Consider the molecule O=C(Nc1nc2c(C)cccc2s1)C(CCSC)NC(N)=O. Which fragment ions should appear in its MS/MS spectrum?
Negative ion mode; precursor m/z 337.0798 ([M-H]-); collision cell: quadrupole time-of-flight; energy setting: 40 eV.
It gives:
above 30% of base peak: 163.034	138.038
5-30%: 294.075	219.046	203.065	162.026	148.023
below 5%: 246.069
